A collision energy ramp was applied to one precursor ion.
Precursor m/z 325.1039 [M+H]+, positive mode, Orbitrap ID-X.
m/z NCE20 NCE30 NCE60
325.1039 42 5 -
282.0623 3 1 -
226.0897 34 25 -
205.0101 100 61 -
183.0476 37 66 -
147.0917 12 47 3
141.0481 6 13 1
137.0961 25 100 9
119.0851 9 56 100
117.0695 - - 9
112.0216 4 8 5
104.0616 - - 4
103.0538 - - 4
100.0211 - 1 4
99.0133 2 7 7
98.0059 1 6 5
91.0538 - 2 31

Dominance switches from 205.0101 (C6H9N2O2S2+) to 119.0851 (C9H11+) across the collision energy range.
Question: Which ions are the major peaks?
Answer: 226.0897 C11H16NO2S+; 205.0101 C6H9N2O2S2+; 183.0476 C9H11O2S+; 141.0481 C6H9N2S+; 119.0851 C9H11+
Question: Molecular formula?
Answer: C15H20N2O2S2
Question: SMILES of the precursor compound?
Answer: Cc1cc(C)c(S(=O)(=O)N(C)CCc2nccs2)c(C)c1
